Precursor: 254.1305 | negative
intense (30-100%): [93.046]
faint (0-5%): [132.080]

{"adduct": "[M-H]-", "formula": "C15H17N3O", "precursor_ion": "C15H16N3O-", "smiles": "Cc1ccc(NC(=O)c2ccnnc2C)cc1CC", "name": "N-(3-ethyl-4-methylphenyl)-3-methylpyridazine-4-carboxamide", "instrument": "Bruker timsTOF Pro 2", "collision_energy": "60 eV", "ccs": "166.3"}
